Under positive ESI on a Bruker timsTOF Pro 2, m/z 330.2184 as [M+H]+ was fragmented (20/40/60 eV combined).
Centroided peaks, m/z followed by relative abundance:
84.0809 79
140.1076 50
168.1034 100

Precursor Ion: C19H28N3O2+
Formula: C19H27N3O2
Rdbe: 8
Smiles: C1CN(C(=O)C2CCCCN2C(=O)CC)Cc2ccccc2N1C
